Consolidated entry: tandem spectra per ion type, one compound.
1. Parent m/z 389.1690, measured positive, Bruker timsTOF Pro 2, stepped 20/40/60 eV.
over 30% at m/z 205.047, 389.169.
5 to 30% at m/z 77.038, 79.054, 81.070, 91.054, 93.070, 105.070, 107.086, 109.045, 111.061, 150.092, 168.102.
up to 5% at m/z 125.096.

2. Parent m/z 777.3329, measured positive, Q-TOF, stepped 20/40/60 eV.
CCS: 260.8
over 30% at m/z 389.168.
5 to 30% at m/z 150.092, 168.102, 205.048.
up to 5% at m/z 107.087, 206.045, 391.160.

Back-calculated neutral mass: 388.1617 from 389.1690 as [M+H]+; 388.1628 from 777.3329 as [2M+H]+.
formula: C18H23F3N2O4
fragments: from the [2M+H]+ precursor, 389.168 C18H24F3N2O4+; 205.048 C9H8F3O2+; 168.102 C9H14NO2+
name: 6-(hydroxymethyl)-N-{[2-methoxy-6-(trifluoromethoxy)phenyl]methyl}-2-azabicyclo[2.2.2]octane-2-carboxamide
smiles: COc1cccc(OC(F)(F)F)c1CNC(=O)N1CC2CCC1C(CO)C2
